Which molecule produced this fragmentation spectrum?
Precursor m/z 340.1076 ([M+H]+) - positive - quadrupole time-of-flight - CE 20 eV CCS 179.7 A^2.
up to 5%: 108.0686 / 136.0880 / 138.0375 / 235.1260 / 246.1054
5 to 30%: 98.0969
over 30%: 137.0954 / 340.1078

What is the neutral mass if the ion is [M+H]+? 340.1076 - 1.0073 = 339.1003 Da.
Of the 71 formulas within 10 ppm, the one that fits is C13H17N5O4S (+0.6 ppm, RDBE 8).
Product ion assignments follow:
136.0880 C7H10N3+, loss of C6H8N2O4S
108.0686 C6H8N2+, loss of C7H10N3O4S
Substructure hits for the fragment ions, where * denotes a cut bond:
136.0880 *Nc1ccc(N(C)C)nc1
Answer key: N-[6-(dimethylamino)pyridin-3-yl]-1,3-dimethyl-2,4-dioxo-1,2,3,4-tetrahydropyrimidine-5-sulfonamide (C13H17N5O4S); SMILES CN(C)c1ccc(NS(=O)(=O)c2cn(C)c(=O)n(C)c2=O)cn1
Isomers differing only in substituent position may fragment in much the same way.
